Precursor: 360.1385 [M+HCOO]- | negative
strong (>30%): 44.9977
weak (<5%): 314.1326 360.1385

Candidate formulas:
C17H21N3OS (-0.7 ppm), C11H20F3N3O4 (-0.9 ppm), C14H19F2N3O3 (+2.7 ppm), C13H24ClF2NO3 (-3.1 ppm); 15 CHNOPSFCl formulas within 5 ppm
Which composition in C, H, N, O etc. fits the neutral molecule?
C17H21N3OS
Putative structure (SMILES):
CC1(C)CCC(NC(=O)NCc2nccs2)c2ccccc21
Instrument:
Orbitrap ID-X
CE:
15% (normalized)
